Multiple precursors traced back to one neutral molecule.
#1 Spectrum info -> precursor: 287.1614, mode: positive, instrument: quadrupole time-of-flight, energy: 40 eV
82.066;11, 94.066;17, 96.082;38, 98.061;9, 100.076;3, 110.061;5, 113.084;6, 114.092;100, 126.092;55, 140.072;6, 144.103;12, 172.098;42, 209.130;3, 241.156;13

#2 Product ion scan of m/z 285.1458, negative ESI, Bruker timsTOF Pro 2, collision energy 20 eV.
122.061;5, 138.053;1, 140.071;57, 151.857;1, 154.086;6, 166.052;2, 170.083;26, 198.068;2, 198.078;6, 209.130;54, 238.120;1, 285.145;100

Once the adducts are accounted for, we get 286.1541 from 287.1614 as [M+H]+; 286.1531 from 285.1458 as [M-H]-.
formula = C13H22N2O5
fragments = from the [M-H]- precursor, 209.130 C11H17N2O2-; 198.078 C9H12NO4-; 170.083 C8H12NO3-; 154.086 C8H12NO2-; 140.071 C7H10NO2-
smiles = COCC1(C(=O)O)CCCN1CC(=O)N1CCOCC1
